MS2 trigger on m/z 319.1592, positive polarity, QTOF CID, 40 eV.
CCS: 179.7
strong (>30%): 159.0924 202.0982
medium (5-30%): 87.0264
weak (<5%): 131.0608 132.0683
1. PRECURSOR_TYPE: [M+H]+
2. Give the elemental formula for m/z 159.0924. C10H11N2+
3. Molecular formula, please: C16H22N4OS
4. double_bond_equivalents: 8
5. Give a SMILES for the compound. CN(C(=O)NCCCc1nc2ccccc2[nH]1)C1CCSC1
6. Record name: 1-[3-(1H-1,3-benzodiazol-2-yl)propyl]-3-methyl-3-(thiolan-3-yl)urea
